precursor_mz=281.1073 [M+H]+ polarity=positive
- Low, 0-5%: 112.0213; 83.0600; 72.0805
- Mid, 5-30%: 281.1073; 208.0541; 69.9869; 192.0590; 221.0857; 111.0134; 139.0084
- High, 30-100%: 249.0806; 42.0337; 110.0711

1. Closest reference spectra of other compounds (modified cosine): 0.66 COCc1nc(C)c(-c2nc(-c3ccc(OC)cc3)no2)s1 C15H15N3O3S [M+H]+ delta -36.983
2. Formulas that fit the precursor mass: C12H16N4O2S (+2.2 ppm), C10H21N2O3PS (-3.7 ppm), C11H21ClN2O2S (-4.3 ppm); 15 CHNOPSFCl formulas within 5 ppm
3. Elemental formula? C12H16N4O2S
4. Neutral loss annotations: CH4O (methanol) to 249.0806
5. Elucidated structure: COCc1nc(C)c(C(=O)N(C)c2cnn(C)c2)s1
6. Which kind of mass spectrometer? Orbitrap ID-X
7. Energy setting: stepped or merged NCE 15/20/60
